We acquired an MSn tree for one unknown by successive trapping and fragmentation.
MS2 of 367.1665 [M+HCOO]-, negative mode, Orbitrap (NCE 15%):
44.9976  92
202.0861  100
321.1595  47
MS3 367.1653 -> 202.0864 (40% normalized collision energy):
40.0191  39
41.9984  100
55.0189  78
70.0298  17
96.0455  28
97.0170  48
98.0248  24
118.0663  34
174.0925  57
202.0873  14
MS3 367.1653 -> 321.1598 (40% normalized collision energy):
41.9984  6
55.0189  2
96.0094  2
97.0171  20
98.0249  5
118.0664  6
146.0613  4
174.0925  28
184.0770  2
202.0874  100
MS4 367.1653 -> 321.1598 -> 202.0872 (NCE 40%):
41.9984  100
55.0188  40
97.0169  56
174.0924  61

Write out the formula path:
C21H23N2O4- -(C9H11NO2)-> C12H12NO2-
C21H23N2O4- -(CH2O2)-> C20H21N2O2- -(C8H9N)-> C12H12NO2-
Formula: C20H22N2O2. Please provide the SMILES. C1(C(=O)NC(C)c2ccccc2)CC(=O)N(c2ccc(C)cc2)C1. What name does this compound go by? 1-(4-methylphenyl)-5-oxo-N-(1-phenylethyl)pyrrolidine-3-carboxamide.
